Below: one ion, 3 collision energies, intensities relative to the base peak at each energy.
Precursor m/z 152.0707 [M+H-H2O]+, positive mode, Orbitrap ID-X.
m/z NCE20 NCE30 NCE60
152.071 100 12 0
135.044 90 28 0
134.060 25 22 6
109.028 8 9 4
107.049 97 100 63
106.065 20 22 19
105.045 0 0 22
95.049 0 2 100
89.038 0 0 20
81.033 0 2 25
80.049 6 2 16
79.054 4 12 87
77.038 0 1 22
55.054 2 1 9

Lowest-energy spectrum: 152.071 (C8H10NO2+) on top. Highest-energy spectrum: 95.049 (C6H7O+) on top.
1. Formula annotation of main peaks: 135.044 C8H7O2+; 134.060 C8H8NO+; 107.049 C7H7O+; 106.065 C7H8N+; 95.049 C6H7O+; 89.038 C7H5+; 81.033 C5H5O+; 79.054 C6H7+
2. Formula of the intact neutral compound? C8H11NO3
3. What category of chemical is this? Phenols / Benzenediols
4. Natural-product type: Alkaloids / Tyrosine alkaloids
5. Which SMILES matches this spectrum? NCC(O)c1ccc(O)c(O)c1
6. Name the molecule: norepinephrine
